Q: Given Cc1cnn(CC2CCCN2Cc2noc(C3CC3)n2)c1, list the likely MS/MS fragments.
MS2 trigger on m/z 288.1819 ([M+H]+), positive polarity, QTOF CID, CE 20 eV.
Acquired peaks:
medium (5-30%): m/z 138.103
large (>30%): m/z 96.081 / 178.134 / 206.129 / 288.182
Collision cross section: 168.8
